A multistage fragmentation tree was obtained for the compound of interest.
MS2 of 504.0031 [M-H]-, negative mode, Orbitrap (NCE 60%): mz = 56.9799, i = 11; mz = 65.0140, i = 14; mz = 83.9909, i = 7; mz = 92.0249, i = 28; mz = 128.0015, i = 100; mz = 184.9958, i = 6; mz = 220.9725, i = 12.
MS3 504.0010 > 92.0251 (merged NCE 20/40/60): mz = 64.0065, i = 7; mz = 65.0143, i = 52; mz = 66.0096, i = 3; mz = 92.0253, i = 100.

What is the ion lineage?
C17H11Cl2F3N7O2S- -(C13H9Cl2F3N4O2S)-> C4H2N3-
Question: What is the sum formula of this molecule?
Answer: C17H12Cl2F3N7O2S
Question: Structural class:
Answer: Diazines / Pyrimidines and pyrimidine derivatives
Question: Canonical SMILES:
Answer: CC(NC(=O)c1ncnc(N)c1Cl)c1ncc(C(=O)Nc2cc(C(F)(F)F)c(Cl)cn2)s1
